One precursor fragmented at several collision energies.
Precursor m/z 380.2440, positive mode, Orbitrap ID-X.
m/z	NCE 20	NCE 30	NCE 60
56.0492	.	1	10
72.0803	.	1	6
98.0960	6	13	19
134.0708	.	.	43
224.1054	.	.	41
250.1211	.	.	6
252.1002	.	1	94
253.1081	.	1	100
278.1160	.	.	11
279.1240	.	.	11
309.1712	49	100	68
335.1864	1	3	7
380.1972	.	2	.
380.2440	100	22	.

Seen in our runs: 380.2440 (C22H30N5O+) tops the low-energy scan, 253.1081 (C14H13N4O+) tops the high-energy scan.
{"adduct": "[M+H]+", "formula": "C22H29N5O", "smiles": "CCCCOc1ccc(-c2cc3c(N4CCN(CC)CC4)nccn3n2)cc1", "name": "1-[2-(4-BUTOXYPHENYL)PYRAZOLO[1,5-A]PYRAZIN-4-YL]-4-ETHYLPIPERAZINE"}
